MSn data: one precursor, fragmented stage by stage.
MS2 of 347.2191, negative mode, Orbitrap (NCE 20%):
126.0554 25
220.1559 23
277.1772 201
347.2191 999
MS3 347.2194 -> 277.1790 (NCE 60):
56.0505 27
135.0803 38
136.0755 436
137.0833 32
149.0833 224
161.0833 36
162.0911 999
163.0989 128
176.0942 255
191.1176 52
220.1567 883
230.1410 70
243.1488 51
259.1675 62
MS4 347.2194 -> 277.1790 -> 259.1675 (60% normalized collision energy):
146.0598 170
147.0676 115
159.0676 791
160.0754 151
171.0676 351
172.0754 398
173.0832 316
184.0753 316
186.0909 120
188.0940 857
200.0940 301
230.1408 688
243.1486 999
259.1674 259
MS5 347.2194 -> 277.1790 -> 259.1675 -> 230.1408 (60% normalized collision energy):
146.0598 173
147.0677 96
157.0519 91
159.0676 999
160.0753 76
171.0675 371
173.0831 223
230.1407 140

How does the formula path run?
C17H27N6O2- -(C4H6O)-> C13H21N6O- -(H2O)-> C13H19N6- -(CH3N)-> C12H16N5-
{"adduct": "[M-H]-", "formula": "C17H28N6O2", "smiles": "CCCC(=O)NCC(=O)Nc1c(C)nc(N2CCN(C)CC2)nc1C"}
